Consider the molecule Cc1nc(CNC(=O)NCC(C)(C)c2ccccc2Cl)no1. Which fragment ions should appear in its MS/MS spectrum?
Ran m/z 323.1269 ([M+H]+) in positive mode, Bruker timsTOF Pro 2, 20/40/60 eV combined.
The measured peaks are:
BEGIN PEAKS
productMz 111.0002; abundance 23; label C6H4Cl+
productMz 114.0667; abundance 999; label C4H8N3O+
productMz 125.0156; abundance 224; label C7H6Cl+
productMz 138.9950; abundance 55
END PEAKS
